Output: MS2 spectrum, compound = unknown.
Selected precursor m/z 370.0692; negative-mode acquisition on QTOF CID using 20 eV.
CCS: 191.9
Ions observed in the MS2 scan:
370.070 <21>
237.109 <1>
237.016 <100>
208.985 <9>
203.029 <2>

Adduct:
[M-H]-
Composition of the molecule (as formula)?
C18H17N3O2S2
Structure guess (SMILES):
Cc1cccc(NC(=O)Cc2nc3sc4c(c3c(=O)[nH]2)CCCS4)c1
